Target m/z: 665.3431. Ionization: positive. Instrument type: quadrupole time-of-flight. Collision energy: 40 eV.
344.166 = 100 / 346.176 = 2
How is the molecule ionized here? [2M+Na]+. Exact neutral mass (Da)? 321.1765. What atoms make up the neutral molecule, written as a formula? C16H21F2N5. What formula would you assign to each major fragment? 344.166 C16H21F2N5Na+.
